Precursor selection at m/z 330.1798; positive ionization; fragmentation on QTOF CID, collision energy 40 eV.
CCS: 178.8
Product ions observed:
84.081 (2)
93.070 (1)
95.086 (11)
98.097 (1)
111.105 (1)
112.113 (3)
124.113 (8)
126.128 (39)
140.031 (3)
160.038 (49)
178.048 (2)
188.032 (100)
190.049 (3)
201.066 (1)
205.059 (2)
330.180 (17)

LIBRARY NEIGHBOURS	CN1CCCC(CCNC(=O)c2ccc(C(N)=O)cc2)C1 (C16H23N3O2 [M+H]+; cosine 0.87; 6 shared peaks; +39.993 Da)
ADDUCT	[M+H]+
FORMULA	C16H22F3N3O
FRAGMENTS	188.032 C8H5F3NO+, 160.038 C7H5F3N+, 126.128 C8H16N+, 124.113 C8H14N+, 95.086 C7H11+
SMILES	Cc1ncc(C(F)(F)F)cc1C(=O)NCC1CCCCN(C)C1
